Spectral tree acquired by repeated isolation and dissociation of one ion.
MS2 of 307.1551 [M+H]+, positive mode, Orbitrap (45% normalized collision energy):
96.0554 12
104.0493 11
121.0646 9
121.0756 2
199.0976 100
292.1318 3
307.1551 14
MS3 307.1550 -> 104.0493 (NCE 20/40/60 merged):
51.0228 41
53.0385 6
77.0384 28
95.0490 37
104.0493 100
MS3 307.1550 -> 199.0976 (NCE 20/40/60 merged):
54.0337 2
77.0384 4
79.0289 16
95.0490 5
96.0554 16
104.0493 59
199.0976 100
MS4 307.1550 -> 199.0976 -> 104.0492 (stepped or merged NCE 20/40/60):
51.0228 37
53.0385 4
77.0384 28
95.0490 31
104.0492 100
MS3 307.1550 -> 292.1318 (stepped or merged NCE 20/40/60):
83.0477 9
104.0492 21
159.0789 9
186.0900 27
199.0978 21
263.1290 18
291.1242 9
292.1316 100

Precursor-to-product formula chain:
C18H19N4O+ -(C7H8O)-> C11H11N4+
C18H19N4O+ -(CH3)-> C17H16N4O+
Elemental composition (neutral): C18H18N4O
SMILES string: COc1ccc(Cc2c(N)nc(-c3ccccc3)nc2N)cc1
